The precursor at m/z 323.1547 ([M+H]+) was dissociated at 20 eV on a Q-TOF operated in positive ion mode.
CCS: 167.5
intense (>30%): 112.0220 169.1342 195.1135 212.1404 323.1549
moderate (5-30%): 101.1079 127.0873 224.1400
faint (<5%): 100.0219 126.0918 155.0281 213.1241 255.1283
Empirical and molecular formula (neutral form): C15H22N4O2S
What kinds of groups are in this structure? amide; urea; thiazole
Give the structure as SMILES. C(NC(=O)N1CCCN(C(=O)C2CC2)CC1)c1cnc(C)s1
Structure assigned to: 4-cyclopropanecarbonyl-N-[(2-methyl-1,3-thiazol-5-yl)methyl]-1,4-diazepane-1-carboxamide
